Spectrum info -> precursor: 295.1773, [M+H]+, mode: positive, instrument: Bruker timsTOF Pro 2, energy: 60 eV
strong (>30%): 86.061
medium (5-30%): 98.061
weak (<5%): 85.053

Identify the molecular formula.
C14H22N4O3
Functional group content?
amide, tertiary amine, morpholine
Tentative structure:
NC(=O)C1COCCN1Cc1noc(C2CCCCC2)n1
